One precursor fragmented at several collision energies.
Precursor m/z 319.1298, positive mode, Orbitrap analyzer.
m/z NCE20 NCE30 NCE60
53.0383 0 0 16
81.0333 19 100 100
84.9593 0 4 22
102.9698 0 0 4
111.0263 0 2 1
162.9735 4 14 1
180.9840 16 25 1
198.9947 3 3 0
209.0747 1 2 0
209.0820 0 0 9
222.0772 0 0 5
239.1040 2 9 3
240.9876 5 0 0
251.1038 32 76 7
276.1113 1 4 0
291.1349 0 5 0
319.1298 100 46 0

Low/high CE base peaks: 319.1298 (C17H15N6O+) / 81.0333 (C5H5O+).
ADDUCT	[M+H]+
FRAGMENTS	251.1038 C13H11N6+; 81.0333 C5H5O+; 53.0383 C4H5+
FORMULA	C17H14N6O
SMILES	c1ccc(Nc2nc(NCc3ccco3)nc3nccnc23)cc1
